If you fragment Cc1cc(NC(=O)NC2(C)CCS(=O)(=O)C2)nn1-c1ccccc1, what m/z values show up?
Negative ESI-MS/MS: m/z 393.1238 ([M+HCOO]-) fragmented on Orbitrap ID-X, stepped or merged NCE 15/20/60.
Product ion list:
mz[41.998]=30 "CNO-"
mz[44.998]=41
mz[63.962]=12 "O2S-"
mz[78.985]=20 "CH3O2S-"
mz[172.088]=7 "C10H10N3-"
mz[174.023]=12 "C6H8NO3S-"
mz[185.027]=12
mz[215.094]=18 "C11H11N4O-"
mz[347.118]=100 "C16H19N4O3S-"
